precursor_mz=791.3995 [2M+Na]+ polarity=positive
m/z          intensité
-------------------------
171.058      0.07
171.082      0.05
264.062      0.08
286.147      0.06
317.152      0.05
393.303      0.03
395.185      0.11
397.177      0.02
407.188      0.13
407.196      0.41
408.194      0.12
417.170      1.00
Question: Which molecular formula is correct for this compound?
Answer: C22H28N2O4
Question: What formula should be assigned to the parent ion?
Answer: C44H56N4NaO8+
Question: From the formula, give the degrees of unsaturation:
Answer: 10
Question: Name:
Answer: 4-methoxy-N-[(1-methoxycyclohexyl)methyl]-3-[(pyridin-4-yl)methoxy]benzamide
Question: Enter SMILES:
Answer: COc1ccc(C(=O)NCC2(OC)CCCCC2)cc1OCc1ccncc1
Question: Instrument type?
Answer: Bruker timsTOF Pro 2
Question: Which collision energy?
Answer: 60 eV
Question: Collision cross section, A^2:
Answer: 275.5
